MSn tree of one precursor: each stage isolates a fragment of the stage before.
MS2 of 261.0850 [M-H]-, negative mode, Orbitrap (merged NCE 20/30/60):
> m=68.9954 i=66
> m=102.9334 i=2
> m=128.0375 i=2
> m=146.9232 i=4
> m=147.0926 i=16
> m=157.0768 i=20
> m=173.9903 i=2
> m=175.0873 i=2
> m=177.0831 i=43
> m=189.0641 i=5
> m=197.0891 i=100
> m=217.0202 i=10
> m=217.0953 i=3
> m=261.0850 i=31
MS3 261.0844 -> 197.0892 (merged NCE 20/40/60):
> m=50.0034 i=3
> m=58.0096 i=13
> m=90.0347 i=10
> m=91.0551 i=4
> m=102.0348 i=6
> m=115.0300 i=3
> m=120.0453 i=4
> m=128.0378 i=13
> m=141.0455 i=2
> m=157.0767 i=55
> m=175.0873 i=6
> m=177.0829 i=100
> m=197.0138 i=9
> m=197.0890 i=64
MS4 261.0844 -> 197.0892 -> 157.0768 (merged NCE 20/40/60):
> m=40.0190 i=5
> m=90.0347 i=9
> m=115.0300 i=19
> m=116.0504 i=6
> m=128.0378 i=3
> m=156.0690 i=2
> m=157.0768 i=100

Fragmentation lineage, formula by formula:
C11H12F3N2O2- -(CHFO2)-> C10H11F2N2- -(F2H2)-> C10H9N2-
FORMULA	C11H13F3N2O2
SMILES	C(F)(F)(F)c1nn(C(CC)C(=O)O)c2c1CCC2
